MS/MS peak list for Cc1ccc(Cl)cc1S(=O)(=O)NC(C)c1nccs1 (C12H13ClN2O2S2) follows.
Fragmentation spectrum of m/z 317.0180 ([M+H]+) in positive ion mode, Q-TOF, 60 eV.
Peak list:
+++ [30-100%]: 112.0220. ++ [5-30%]: 86.0063 / 125.0160. + [0-5%]: 70.9952 / 89.0390 / 90.0457 / 99.0004.
